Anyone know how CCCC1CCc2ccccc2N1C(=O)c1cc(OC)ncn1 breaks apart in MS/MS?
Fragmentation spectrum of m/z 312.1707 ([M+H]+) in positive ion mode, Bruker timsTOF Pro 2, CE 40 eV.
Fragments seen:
strong (>30%): 109.041 132.081 173.072 184.113 201.066 212.082 238.099 242.093 294.160
medium (5-30%): 130.066 145.076 169.079 197.071 202.123 214.098 250.097 251.105 265.120
